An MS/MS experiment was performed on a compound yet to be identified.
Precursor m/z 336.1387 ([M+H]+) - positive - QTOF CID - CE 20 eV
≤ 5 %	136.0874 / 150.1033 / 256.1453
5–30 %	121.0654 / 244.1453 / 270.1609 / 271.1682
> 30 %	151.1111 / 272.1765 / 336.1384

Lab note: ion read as [M+H]+, so M = 336.1387 - 1.0073 = 335.1314 Da.
58 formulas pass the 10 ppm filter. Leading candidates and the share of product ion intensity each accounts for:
C11H16F3N7O2 -1.0 ppm, 58%
C12H20F2N5O2P -2.5 ppm, 58%
C13H20ClF2N5O -3.0 ppm, 58%
C16H21N3O3S +3.2 ppm, 100%
C10H22N7O2PS +6.2 ppm, 66%
On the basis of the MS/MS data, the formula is C16H21N3O3S (+3.2 ppm; 8 rings and double bonds).
Peak-by-peak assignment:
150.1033 C8H12N3+, loss of C8H10O3S
121.0654 C8H9O+, loss of C8H13N3O2S
Each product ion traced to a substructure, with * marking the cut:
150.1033 *Cc1nnc(C2CCC2)n1C
121.0654 *Cc1cccc(OC)c1
The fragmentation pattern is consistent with COc1cccc(CS(=O)(=O)Cc2nnc(C3CCC3)n2C)c1, formula C16H21N3O3S.
